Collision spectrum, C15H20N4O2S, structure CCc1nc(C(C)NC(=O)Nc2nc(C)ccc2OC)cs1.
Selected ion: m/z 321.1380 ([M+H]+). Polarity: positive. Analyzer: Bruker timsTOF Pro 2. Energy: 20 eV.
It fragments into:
165.066 | 100 <C8H9N2O2+>; 140.053 | 34 <C7H10NS+>; 157.080 | 19 <C7H13N2S+>; 182.093 | 3 <C8H12N3O2+>; 139.087 | 3 <C7H11N2O+>; 321.138 | 3 <C15H21N4O2S+>; 142.049 | 2
CCS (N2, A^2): 173.8
